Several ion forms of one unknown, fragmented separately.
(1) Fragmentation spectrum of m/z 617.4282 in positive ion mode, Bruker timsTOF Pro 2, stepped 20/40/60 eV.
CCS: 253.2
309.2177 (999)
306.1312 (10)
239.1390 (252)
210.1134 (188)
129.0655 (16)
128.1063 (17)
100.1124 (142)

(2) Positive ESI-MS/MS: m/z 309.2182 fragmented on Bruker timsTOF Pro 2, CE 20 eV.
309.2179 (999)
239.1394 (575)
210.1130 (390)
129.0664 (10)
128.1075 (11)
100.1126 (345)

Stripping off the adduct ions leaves 308.2105 from 617.4282 as [2M+H]+; 308.2109 from 309.2182 as [M+H]+.
Question: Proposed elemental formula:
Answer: C17H28N2O3
Question: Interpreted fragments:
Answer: from the [M+H]+ precursor, 239.1394 C12H19N2O3+, 210.1130 C11H16NO3+, 100.1126 C6H14N+
Question: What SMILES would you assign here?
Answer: CCC(CC)N1CC(C(=O)N2C3CCC2CC(O)C3)CC1=O
